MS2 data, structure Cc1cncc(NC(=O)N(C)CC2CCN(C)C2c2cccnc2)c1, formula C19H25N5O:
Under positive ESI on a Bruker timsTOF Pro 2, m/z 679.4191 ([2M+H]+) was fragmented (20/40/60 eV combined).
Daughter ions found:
120.083 <0.04> / 135.056 <0.32> C7H7N2O+ / 163.123 <0.26> C10H15N2+ / 175.123 <0.10> C11H15N2+ /
206.165 <1.00> C12H20N3+ / 340.214 <0.46> C19H26N5O+
